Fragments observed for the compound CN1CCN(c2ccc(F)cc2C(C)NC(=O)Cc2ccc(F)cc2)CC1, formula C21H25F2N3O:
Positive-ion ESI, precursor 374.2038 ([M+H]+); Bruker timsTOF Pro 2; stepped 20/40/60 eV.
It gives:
70.065: 0.18
136.056: 0.08
148.056: 0.09
149.063: 0.07
150.071: 0.09
162.072: 0.10
163.079: 0.08
178.103: 0.31
195.130: 0.14
206.122: 0.13
221.146: 0.41
374.205: 1.00
